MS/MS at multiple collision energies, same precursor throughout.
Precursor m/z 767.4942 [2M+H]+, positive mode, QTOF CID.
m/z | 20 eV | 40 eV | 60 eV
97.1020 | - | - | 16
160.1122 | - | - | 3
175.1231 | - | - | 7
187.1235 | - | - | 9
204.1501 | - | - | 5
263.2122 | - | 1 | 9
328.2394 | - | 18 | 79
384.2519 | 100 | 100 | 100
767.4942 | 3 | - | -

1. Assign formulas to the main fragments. 384.2519 C20H30N7O+; 97.1020 C7H13+
2. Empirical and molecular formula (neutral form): C20H29N7O
3. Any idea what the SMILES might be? CC1(C(=O)NCC23CCCC2CN(c2ccc4nnnn4n2)C3)CCCCC1
